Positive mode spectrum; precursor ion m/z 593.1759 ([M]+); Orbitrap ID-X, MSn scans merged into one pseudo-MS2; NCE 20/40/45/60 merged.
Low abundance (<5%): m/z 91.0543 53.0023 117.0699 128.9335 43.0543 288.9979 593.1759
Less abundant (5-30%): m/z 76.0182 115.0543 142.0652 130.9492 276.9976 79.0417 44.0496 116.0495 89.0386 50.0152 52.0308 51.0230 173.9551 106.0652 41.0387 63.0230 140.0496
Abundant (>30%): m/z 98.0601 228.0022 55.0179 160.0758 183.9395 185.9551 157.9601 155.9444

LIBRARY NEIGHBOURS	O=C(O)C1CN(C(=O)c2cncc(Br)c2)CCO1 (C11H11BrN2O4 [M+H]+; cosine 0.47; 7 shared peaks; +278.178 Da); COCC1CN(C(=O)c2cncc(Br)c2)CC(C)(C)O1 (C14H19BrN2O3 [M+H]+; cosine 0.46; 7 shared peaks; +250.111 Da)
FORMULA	C30H34BrN4O4+
SMILES	CCC[n+]1cc(Br)cc(C(=O)N(CCC(=O)NCCOC(=O)N2CCc3ccccc3C2)c2ccccc2)c1
